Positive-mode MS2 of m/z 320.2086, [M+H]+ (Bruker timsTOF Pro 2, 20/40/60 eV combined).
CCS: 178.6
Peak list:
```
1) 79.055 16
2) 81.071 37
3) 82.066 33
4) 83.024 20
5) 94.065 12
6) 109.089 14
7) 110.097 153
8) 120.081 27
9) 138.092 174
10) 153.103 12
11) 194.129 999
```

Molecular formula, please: C16H25N5O2
Structure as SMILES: Cc1noc(C2CCN(C(C)c3nc(C(C)(C)C)no3)CC2)n1
